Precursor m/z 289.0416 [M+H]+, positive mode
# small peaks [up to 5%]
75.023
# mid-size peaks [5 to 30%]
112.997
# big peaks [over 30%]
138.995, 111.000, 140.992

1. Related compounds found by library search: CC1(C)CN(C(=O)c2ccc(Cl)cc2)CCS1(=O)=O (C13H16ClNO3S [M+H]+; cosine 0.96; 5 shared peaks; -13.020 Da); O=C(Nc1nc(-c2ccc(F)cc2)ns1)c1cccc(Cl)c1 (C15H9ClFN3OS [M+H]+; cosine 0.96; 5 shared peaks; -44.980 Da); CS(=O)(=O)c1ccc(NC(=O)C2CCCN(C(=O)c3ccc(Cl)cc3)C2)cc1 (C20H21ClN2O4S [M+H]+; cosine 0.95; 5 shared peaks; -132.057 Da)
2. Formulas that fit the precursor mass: C14H6F2N2O3 (-1.1 ppm), C11H13ClN2O3S (+2.7 ppm), C11H7F3N2O4 (-5.1 ppm); 60 CHNOPSFCl formulas within 10 ppm
3. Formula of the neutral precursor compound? C11H13ClN2O3S
4. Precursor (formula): C11H14ClN2O3S+
5. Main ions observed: 138.995 C7H4ClO+; 111.000 C6H4Cl+
6. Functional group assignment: amide; sulfonamide; benzene ring; pyrrolidine; aryl chloride
7. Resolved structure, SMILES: NS(=O)(=O)C1CCN(C(=O)c2ccc(Cl)cc2)C1
8. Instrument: Bruker timsTOF Pro 2
9. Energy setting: 40 eV
10. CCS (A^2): 160.0
